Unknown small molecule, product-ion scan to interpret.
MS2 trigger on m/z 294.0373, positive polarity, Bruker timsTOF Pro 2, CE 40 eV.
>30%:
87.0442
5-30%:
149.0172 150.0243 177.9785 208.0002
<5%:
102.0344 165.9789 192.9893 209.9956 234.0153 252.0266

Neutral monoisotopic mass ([M+H]+): 294.0373 - 1.0073 = 293.0300 Da
Mass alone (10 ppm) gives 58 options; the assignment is C12H11N3O2S2, error +2.6 ppm, RDBE 9.
Candidate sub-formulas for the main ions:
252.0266 C10H10N3OS2+, loss of ketene (C2H2O)
208.0002 C8H6N3S2+, loss of C4H6O2
87.0442 C4H7O2+, loss of C8H5N3S2
Explained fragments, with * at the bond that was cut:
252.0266 *OCCSc1nnc2sc3ccccc3n12
208.0002 *Sc1nnc2sc3ccccc3n12
87.0442 *CCOC(C)=O
This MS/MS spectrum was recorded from CC(=O)OCCSc1nnc2sc3ccccc3n12, which has the formula C12H11N3O2S2.
